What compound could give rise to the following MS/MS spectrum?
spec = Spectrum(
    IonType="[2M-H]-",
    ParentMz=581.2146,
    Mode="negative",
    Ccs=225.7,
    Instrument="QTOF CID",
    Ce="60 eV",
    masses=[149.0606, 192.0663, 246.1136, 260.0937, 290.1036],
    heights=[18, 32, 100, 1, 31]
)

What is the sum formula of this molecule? C15H17NO5. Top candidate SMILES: O=C(O)C1CCN(C(=O)c2ccc3c(c2)OCCCO3)C1.
